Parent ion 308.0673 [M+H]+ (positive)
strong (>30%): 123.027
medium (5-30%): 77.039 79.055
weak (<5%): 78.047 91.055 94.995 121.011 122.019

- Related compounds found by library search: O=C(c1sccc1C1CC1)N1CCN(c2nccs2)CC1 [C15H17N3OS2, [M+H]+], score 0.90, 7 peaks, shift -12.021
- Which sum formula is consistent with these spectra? C14H11F2N3OS
- Fragmentation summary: 123.027 C7H7S+
- How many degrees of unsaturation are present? 10
- Propose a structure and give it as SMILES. O=c1n(Cc2ccc(SC(F)F)cc2)nc2ccccn12
- Instrument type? Bruker timsTOF Pro 2
- CE: 60 eV
